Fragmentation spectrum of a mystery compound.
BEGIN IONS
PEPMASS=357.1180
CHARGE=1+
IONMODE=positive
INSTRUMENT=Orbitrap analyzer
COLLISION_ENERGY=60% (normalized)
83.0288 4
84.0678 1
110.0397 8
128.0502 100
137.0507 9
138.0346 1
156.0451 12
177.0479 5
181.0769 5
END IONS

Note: [M+H]+ assumed; M = 357.1180 - 1.0073 = 356.1107 Da.
53 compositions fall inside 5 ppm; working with C18H17FN4OS (0.0 ppm; RDBE 12).
Fragment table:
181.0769 C9H10FN2O+, loss of C9H8N2S
177.0479 C9H9N2S+, loss of C9H9FN2O
156.0451 C10H6NO+, loss of C8H12FN3S
137.0507 C7H6FN2+, loss of C11H12N2OS
110.0397 C6H5FN+, loss of C12H13N3OS
Structural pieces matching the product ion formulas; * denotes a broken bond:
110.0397 *c1ncc(F)cc1C
Structure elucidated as Cc1cc(F)cnc1C(=O)N1CCN(c2nsc3ccccc23)CC1; its formula is C18H17FN4OS.
